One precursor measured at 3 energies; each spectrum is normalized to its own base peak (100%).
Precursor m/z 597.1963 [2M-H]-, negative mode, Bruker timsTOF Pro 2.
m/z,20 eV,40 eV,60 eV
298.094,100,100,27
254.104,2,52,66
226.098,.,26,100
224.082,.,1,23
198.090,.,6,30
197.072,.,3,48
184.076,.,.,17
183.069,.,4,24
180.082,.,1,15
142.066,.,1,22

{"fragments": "298.094 C14H12N5O3-; 254.104 C13H12N5O-; 184.076 C12H10NO-; 183.069 C10H7N4-; 142.066 C10H8N-", "formula": "C14H13N5O3", "smiles": "O=C(O)CCC12CCC(=O)N1c1ccccc1-c1nnnn12"}
